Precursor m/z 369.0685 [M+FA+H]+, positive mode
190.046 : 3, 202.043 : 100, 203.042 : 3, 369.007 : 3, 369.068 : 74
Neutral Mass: 322.0543
Candidate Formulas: C11H15ClN2O7 (-3.2 ppm), C15H15ClN2O2S (+4.6 ppm), C10H7FN8O4 (-5.2 ppm), C10H13ClF2N6S (-6.7 ppm); 98 CHNOPSFCl formulas within 10 ppm
Formula: C15H15ClN2O2S
Fragments: 202.043 C12H9ClN+
Smiles: O=S1(=O)CCCN1Cc1cccc(-c2cc(Cl)ccn2)c1
Name: 2-{[3-(4-chloropyridin-2-yl)phenyl]methyl}-1lambda6,2-thiazolidine-1,1-dione
Instrument: Bruker timsTOF Pro 2
Collision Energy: 20 eV
Ccs: 178.7
